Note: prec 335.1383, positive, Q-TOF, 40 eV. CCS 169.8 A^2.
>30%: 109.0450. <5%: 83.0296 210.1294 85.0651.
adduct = [M+H]+
formula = C15H18F4N2O2
smiles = C1CCC(CN(Cc2cccc(F)c2)C(=O)NCC(F)(F)F)O1
